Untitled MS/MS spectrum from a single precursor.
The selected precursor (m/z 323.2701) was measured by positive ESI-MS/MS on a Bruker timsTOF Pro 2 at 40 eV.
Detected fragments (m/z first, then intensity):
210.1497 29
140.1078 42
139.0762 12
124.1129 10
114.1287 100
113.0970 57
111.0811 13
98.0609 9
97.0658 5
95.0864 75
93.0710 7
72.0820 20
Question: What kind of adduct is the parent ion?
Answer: [M+H]+
Question: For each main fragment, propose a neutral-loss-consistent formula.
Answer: 210.1497 C12H20NO2+, 140.1078 C8H14NO+, 139.0762 C8H11O2+, 114.1287 C7H16N+, 113.0970 C7H13O+, 111.0811 C7H11O+, 95.0864 C7H11+, 72.0820 C4H10N+
Question: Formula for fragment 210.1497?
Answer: C12H20NO2+
Question: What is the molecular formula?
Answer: C19H34N2O2
Question: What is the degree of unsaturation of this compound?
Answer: 4
Question: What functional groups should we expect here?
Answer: amide, tertiary amine, piperidine
Question: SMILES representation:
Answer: C=C(C)C1OCCC1C(=O)NCC(C)(C)N1CCCC(CC)C1
